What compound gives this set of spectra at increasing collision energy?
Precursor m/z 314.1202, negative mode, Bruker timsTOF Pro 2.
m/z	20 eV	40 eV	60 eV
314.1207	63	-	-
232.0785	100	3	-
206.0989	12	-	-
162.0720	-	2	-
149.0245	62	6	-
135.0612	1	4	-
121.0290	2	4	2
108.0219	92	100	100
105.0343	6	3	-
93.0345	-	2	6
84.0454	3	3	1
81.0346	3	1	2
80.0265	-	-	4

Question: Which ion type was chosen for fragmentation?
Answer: [M-H]-
Question: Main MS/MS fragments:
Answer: 206.0989 C12H13FNO-, 149.0245 C8H5O3-, 108.0219 C6H4O2-
Question: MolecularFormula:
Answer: C18H18FNO3
Question: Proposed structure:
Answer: O=C(COc1ccccc1O)N1CCC(c2ccc(F)cc2)C1
